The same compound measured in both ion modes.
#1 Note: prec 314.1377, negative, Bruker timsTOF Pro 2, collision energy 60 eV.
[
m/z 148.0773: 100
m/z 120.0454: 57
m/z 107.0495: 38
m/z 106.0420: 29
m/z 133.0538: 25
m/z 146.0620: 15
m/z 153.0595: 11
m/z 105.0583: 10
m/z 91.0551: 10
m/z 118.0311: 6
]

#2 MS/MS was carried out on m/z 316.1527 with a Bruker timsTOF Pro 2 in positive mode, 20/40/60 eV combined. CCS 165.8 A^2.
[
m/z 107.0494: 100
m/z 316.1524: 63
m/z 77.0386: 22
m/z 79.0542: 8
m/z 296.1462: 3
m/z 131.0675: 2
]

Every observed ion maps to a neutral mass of 315.1450 from 314.1377 as [M-H]-; 315.1454 from 316.1527 as [M+H]+.
Q: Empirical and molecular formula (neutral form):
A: C16H20F3NO2
Q: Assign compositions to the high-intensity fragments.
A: from the [M-H]- precursor, 148.0773 C9H10NO-; 133.0538 C8H7NO-; 120.0454 C7H6NO-; 107.0495 C7H7O-; 106.0420 C7H6O-
Q: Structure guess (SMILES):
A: CN(Cc1cccc(O)c1)C(=O)C1CCCCC1C(F)(F)F
